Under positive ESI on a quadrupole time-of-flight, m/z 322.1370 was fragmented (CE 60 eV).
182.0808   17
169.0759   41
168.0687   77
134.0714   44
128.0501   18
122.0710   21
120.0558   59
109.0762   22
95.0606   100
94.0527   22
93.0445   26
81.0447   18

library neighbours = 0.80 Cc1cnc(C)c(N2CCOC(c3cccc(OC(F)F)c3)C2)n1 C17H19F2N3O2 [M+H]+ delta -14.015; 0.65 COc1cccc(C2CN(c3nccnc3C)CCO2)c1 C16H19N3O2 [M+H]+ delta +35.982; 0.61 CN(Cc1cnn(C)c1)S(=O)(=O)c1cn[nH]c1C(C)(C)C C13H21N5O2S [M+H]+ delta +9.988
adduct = [M+H]+
formula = C16H17F2N3O2
fragments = 134.0714 C7H8N3+; 122.0710 C6H8N3+; 120.0558 C6H6N3+; 95.0606 C5H7N2+; 94.0527 C5H6N2+; 93.0445 C5H5N2+; 81.0447 C4H5N2+
groups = benzene ring, morpholine
smiles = Cc1nccnc1N1CCOC(c2cccc(OC(F)F)c2)C1
